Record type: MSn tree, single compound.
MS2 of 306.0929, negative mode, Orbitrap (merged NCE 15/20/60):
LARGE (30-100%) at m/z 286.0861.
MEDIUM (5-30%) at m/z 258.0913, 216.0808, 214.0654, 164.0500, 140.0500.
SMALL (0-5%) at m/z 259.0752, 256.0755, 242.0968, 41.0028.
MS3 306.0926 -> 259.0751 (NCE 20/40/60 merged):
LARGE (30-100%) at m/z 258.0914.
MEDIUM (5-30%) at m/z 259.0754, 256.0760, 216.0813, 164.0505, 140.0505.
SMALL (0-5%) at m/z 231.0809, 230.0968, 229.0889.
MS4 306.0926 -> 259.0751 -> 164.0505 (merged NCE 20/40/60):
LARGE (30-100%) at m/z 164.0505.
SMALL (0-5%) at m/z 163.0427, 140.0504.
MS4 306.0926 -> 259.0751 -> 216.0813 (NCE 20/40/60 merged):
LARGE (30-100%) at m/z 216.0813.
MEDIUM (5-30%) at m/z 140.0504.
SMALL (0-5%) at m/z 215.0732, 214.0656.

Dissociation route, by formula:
C19H13FNO2- -(CH2FN)-> C18H11O2-
Which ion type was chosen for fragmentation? [M-H]-. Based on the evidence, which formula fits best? C19H14FNO2. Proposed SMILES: N#CCc1ccccc1C#Cc1ccc(CCC(=O)O)c(F)c1.
